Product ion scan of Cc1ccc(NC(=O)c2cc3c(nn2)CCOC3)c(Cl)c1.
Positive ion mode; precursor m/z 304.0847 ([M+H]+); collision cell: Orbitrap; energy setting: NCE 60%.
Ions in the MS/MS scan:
43.0176:0.15
51.0226:0.12
53.0382:0.03
77.0381:1.00
79.0537:0.05
80.0490:0.13
95.0486:0.12
105.0330:0.13
105.0443:0.06
107.0598:0.24
113.0149:0.05
125.0146:0.04
140.0257:0.70
168.0205:0.09
202.0411:0.03
228.0572:0.13
230.0362:0.06
286.0745:0.03
